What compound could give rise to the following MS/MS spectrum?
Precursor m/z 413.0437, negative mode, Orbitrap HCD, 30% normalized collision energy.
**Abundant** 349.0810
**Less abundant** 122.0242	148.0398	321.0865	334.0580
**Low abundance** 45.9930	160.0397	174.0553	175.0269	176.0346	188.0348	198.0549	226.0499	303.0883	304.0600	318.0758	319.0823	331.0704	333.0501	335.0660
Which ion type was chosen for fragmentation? [M-H]-. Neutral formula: C19H14N2O7S. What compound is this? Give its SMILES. O=C1C(=Cc2ccc([N+](=O)[O-])cc2)CS(=O)(=O)CC1=Cc1ccc([N+](=O)[O-])cc1.
